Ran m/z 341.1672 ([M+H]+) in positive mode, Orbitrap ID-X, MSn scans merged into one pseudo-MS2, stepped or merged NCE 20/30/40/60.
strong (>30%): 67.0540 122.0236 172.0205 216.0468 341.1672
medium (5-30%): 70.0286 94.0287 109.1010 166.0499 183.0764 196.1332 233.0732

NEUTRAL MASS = 340.1598
FORMULA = C17H22F2N2O3
GROUPS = amide, pyridine, morpholine
SMILES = O=C(c1ccc(OC(F)F)nc1)N1CCOC2(CCCCCC2)C1
